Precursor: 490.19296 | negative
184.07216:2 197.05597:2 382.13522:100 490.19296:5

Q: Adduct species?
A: [M-H]-
Q: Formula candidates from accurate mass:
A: C34H25N3O (+1.0 ppm), C18H30F5N5O3S (+2.6 ppm), C22H29N5O8 (-2.8 ppm), C21H32F6NO3P (-4.4 ppm), C17H32F3N5O6S (-4.7 ppm); 127 CHNOPSFCl formulas within 5 ppm
Q: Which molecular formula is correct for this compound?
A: C22H29N5O8
Q: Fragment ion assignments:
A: 382.13522 C15H20N5O7-
Q: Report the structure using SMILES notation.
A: CCOC(=O)C=CC(=O)N(CC(N)=O)NC(=O)C(C)NC(=O)C(C)NC(=O)OCc1ccccc1
Q: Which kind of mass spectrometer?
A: Orbitrap ID-X
Q: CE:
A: NCE 15%
